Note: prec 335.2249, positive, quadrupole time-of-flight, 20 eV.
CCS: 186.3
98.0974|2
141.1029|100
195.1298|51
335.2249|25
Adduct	[M+H]+
Neutral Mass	334.2169
Candidate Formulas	C15H28F2N4O2 (-1.2 ppm), C18H27FN4O (+2.2 ppm), C17H32ClFN2O (-3.3 ppm), C17H31FO5 (+6.2 ppm), C20H30O4 (+9.6 ppm); 19 CHNOPSFCl formulas within 10 ppm
Formula	C18H27FN4O
Smiles	N(C(=O)N1CCN(c2ccccc2F)CC1C)C1CCN(C)CC1
